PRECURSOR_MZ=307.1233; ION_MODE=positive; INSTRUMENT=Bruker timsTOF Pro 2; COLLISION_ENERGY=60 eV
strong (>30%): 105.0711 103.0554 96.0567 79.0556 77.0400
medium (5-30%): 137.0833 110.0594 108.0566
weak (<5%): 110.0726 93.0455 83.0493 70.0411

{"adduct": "[M+H]+", "formula": "C14H18N4O2S", "smiles": "n1c[nH]c(C2CCN(S(=O)(=O)c3ccc(C)cc3C)C2)n1"}
